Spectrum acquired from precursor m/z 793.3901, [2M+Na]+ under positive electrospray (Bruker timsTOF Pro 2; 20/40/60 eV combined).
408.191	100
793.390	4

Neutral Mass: 385.2002
Formula: C21H27N3O4
Precursor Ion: C42H54N6NaO8+
